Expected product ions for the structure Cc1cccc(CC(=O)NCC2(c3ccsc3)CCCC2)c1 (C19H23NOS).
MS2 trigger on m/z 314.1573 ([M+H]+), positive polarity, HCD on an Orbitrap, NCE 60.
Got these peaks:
'67.0538': 3 [C5H7+], '79.0538': 3 [C6H7+], '81.0695': 15 [C6H9+], '97.0102': 100 [C5H5S+], '105.0695': 75 [C8H9+], '134.0960': 3 [C9H12N+], '165.0729': 3 [C10H13S+]
